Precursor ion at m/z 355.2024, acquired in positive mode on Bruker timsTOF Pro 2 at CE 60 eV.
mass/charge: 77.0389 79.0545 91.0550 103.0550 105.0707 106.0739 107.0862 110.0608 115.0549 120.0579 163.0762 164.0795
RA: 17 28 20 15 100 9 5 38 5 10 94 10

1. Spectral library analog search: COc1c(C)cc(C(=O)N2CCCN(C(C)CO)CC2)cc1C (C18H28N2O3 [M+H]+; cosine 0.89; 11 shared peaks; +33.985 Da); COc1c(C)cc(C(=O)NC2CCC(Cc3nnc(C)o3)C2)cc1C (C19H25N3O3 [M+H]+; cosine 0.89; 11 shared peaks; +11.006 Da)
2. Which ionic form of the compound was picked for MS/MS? [M+H]+
3. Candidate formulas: C21H26N2O3 (+2.2 ppm), C16H32FO5P (-5.7 ppm), C14H23FN8O2 (+6.6 ppm), C11H30N8OS2 (-9.2 ppm), C17H22N8O (+9.8 ppm); 44 CHNOPSFCl formulas within 10 ppm
4. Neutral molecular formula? C21H26N2O3
5. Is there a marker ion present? 77.0389 = phenyl
6. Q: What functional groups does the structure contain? amide, methoxy, benzene ring, pyridine, piperidine
7. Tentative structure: COc1c(C)cc(C(=O)N2CCC(Oc3ccncc3C)CC2)cc1C
